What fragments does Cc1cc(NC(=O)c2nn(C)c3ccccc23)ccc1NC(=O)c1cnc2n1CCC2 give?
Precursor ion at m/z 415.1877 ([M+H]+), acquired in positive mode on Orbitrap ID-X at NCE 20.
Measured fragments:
415.187:999[C23H23N6O2+] 159.055:525[C9H7N2O+] 177.066:99[C9H9N2O2+] 267.124:35[C15H15N4O+]
